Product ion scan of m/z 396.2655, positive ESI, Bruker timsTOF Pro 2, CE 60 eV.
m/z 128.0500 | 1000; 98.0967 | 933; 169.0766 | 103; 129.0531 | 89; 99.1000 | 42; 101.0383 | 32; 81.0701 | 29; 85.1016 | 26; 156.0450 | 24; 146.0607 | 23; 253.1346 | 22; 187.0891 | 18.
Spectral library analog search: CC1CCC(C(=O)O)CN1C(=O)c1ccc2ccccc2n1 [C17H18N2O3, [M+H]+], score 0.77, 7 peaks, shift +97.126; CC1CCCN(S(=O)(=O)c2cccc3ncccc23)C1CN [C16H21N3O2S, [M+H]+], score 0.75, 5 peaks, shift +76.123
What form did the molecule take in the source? [M+H]+
Neutral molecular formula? C24H33N3O2
Major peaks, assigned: 169.0766 C11H9N2+, 128.0500 C9H6N+, 98.0967 C6H12N+
Deduced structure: CCC(CC)CC(=O)N1CCCC(N(C)C(=O)c2nccc3ccccc23)CC1
